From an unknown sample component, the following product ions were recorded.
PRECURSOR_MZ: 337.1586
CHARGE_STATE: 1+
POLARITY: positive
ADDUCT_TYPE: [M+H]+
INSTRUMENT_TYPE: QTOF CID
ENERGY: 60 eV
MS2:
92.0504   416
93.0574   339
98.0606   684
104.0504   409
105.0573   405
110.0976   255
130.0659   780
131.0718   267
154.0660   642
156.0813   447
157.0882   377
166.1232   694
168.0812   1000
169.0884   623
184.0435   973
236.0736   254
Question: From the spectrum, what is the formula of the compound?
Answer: C17H24N2O3S
Question: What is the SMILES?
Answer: CS(=O)(=O)c1ccccc1N1CCC(C(=O)N2CCCC2)CC1
